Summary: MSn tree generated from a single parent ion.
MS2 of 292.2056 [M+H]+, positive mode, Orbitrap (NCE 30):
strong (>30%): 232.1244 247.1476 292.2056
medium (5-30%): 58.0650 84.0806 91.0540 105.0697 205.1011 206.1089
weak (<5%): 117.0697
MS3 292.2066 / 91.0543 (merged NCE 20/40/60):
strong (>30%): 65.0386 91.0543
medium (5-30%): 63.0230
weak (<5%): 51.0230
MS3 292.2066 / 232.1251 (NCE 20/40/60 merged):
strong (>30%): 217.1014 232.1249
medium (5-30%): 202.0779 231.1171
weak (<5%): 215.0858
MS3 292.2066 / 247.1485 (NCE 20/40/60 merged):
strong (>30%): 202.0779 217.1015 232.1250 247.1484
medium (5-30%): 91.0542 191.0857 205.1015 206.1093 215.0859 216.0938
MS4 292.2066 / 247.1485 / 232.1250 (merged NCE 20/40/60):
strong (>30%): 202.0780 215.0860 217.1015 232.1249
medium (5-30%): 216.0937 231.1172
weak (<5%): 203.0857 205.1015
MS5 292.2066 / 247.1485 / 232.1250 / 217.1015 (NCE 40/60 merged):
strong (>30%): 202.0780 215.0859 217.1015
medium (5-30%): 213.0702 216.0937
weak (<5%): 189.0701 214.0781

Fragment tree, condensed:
C21H26N+, minus C3H10N gives C18H16+
C21H26N+, minus C2H7N gives C19H19+, minus CH3 gives C18H16+, minus CH3 gives C17H13+
Question: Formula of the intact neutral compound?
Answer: C21H25N
Question: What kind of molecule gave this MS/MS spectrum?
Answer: Benzenoids / Anthracenes
Question: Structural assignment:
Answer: CN(C)CCC=C1c2ccccc2C(C)(C)c2ccccc21
Question: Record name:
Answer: Melitracen
